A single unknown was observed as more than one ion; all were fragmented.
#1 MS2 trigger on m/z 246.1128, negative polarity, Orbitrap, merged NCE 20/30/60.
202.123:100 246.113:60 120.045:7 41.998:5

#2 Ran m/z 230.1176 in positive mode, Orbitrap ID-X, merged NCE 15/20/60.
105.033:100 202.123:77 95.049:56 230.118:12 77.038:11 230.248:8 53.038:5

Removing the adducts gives 247.1201 from 246.1128 as [M-H]-, 247.1209 from 230.1176 as [M+H-H2O]+.
- What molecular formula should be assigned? C14H17NO3
- Give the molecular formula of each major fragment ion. from the [M+H-H2O]+ precursor, 202.123 C13H16NO+, 105.033 C7H5O+, 95.049 C6H7O+, 77.038 C6H5+, 53.038 C4H5+
- SMILES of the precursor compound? CC1(C(=O)O)CCCN(C(=O)c2ccccc2)C1
- Record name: 1-benzoyl-3-methylpiperidine-3-carboxylic acid
